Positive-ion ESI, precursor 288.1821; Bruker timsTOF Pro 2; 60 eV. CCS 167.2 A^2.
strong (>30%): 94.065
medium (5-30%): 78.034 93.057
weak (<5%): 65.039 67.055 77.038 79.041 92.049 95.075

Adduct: [M+H]+
Precursor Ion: C15H22N5O+
Fragments: 94.065 C6H8N+; 93.057 C6H7N+; 78.034 C5H4N+
Formula: C15H21N5O
Smiles: Cn1ccc(CNC2CCCN(c3ncc[nH]c3=O)C2)c1
